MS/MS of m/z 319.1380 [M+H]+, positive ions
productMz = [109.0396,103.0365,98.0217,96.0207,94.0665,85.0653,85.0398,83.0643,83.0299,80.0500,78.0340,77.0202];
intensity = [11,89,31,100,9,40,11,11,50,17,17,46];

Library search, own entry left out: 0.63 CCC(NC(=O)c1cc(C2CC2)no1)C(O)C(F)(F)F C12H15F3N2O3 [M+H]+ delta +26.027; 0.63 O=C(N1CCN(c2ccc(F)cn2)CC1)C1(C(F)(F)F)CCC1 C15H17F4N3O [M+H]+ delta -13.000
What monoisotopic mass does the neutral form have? 318.1304
Formula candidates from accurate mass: C13H17F3N4O2 (+1.1 ppm), C9H19N8O3P (-3.3 ppm), C11H23FO9 (-5.9 ppm), C15H24ClFN2S (-8.0 ppm); 46 CHNOPSFCl formulas within 10 ppm
Empirical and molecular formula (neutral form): C13H17F3N4O2
Enter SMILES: O=C(NC(C1CC1)C(F)(F)F)c1cn(C2CCOCC2)nn1
Instrument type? Bruker timsTOF Pro 2
Collision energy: 60 eV
CCS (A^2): 176.2
